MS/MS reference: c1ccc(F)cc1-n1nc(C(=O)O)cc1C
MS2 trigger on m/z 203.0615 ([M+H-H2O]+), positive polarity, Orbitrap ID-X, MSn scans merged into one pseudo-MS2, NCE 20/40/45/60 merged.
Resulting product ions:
strong (>30%): 160.043 133.032
medium (5-30%): 148.056 134.040 132.024 128.049 108.037 107.029 106.021 57.013
weak (<5%): 173.052 151.043 135.048 123.035 113.040 113.026 105.013 87.010 81.013 75.023
